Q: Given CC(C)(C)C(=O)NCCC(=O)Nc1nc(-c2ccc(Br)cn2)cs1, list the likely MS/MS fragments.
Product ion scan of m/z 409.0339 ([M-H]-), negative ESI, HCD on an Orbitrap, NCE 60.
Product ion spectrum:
253.939:100 252.932:4 100.076:10 78.918:20 71.991:81 70.983:2 57.975:24 41.998:4
